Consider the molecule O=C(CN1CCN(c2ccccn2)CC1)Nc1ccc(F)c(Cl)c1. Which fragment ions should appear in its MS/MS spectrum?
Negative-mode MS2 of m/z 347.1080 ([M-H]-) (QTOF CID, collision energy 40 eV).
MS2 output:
{"peak_list": [[82.0302, 6], [93.0455, 7], [96.0458, 5], [119.0613, 7], [144.0022, 100], [183.9967, 3], [347.1099, 5]]}
